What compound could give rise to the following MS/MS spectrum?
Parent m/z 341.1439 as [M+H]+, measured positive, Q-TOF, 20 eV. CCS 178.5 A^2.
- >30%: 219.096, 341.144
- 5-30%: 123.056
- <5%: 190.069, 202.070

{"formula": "C18H20N4OS", "smiles": "O=C(CCc1c[nH]cn1)N1CCCC(c2nc3ccccc3s2)C1"}
